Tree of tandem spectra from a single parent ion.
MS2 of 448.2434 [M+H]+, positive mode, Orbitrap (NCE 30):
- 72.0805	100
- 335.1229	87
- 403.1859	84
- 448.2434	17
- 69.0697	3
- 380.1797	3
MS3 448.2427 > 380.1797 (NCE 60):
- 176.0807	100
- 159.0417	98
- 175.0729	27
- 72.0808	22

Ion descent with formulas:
C22H29F3N7+ -(C5H8)-> C17H21F3N7+
Formula: C22H28F3N7
Smiles: CC(C1CC1)n1cnc2c(NCc3cccc(C(F)(F)F)c3)nc(NCCN(C)C)nc21
